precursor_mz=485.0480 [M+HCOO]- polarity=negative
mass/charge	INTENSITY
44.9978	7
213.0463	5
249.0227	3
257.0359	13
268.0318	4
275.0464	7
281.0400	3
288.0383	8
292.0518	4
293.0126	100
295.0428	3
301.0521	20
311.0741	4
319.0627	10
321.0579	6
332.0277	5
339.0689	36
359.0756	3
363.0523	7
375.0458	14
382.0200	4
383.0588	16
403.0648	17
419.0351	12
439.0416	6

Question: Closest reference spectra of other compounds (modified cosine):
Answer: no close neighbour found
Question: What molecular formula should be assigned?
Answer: C18H12ClF3N4O4
Question: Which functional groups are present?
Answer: carboxylic acid; alcohol; aniline nitrogen; benzene ring; pyridine; aryl fluoride; aryl chloride
Question: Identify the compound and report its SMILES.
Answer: Nc1nc(-n2cc(C(=O)O)c(=O)c3cc(F)c(N4CC(O)C4)c(Cl)c32)c(F)cc1F
Question: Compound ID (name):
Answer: Delafloxacin
Question: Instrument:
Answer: Orbitrap ID-X
Question: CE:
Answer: NCE 20
